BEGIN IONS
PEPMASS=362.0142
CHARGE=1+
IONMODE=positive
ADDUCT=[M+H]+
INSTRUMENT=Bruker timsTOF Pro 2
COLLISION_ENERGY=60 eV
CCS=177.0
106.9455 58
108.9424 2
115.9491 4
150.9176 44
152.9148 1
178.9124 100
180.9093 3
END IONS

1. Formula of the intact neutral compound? C13H13Cl2N3O3S
2. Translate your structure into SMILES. COC1CC(c2nnc(C)o2)N(C(=O)c2cc(Cl)sc2Cl)C1
